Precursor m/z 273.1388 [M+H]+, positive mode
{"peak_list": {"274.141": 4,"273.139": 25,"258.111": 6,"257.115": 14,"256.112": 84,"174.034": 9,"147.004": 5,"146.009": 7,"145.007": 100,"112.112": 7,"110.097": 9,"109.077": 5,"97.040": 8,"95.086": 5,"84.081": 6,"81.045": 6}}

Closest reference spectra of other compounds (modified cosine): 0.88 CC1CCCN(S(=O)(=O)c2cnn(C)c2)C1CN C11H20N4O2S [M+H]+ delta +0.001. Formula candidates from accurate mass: C9H14F2N8 (+2.1 ppm), C11H20N4O2S (+3.0 ppm), C13H18F2N2O2 (-7.8 ppm); 17 CHNOPSFCl formulas within 10 ppm. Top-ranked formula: C11H20N4O2S. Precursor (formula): C11H21N4O2S+. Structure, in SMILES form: Cn1cc(S(=O)(=O)N2CCCCC2C(C)N)cn1. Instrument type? Bruker timsTOF Pro 2. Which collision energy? stepped 20/40/60 eV. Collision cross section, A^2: 161.4.
